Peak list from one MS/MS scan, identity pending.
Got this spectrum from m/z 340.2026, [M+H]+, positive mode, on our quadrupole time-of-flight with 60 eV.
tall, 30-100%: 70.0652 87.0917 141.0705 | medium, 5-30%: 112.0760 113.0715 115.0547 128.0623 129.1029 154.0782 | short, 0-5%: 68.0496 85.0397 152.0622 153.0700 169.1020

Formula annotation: C20H25N3O2. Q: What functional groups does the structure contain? amide, urea, benzene ring, pyrrolidine. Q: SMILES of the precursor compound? CC(=O)N1CCC(NC(=O)NC(C)Cc2ccc3ccccc3c2)C1.
